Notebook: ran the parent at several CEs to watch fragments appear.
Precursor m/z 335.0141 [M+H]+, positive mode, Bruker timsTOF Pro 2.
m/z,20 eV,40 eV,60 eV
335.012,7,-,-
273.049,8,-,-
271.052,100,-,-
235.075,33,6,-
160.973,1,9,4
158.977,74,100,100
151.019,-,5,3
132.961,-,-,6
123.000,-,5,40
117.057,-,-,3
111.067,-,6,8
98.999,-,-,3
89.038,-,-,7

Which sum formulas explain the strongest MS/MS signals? 158.977 C7H5Cl2+, 123.000 C7H4Cl+. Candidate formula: C11H12Cl2N4O2S. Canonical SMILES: Cc1nc(NS(=O)(=O)Cc2c(Cl)cccc2Cl)n(C)n1. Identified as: 1-(2,6-dichlorophenyl)-N-(1,3-dimethyl-1H-1,2,4-triazol-5-yl)methanesulfonamide.
